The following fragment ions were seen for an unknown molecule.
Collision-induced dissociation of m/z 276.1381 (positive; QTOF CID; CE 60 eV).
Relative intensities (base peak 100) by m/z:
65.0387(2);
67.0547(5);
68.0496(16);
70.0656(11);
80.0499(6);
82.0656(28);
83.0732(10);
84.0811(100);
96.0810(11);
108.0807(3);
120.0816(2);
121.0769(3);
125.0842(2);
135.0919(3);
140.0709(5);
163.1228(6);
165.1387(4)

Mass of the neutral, [M+H]+ basis: 276.1381 - 1.0073 = 275.1308 Da
Q: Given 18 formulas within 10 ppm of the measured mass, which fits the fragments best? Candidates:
C9H15F2N7O +0.8 ppm, 100%
C11H21N3O3S +1.7 ppm, 100%
C11H18FN3O4 +9.8 ppm, 100%
Coverage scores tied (C11H21N3O3S, C9H15F2N7O); formula set to C11H21N3O3S (+1.7 ppm, RDBE 3).
Peak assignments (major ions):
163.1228 C10H15N2+, loss of CH7NO3S
96.0810 C6H10N+, loss of C5H12N2O3S
84.0811 C5H10N+, loss of C6H12N2O3S
83.0732 C5H9N+, loss of C6H13N2O3S
82.0656 C5H8N+, loss of C6H14N2O3S
80.0499 C5H6N+, loss of C6H16N2O3S
70.0656 C4H8N+, loss of C7H14N2O3S; pyrrolinium (proline/pyrrolidine immonium)
68.0496 C4H6N+, loss of C7H16N2O3S
67.0547 C5H7+, loss of C6H15N3O3S
Which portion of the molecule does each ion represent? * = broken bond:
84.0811 *CC1CCCN1
83.0732 *CC1CCCN1
82.0656 *CC1CCCN1
70.0656 *C1CCCN1
With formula C11H21N3O3S, the structure that explains the spectrum is CNS(=O)(=O)CC(=O)N(CC1CCCN1)C1CC1.
Isomers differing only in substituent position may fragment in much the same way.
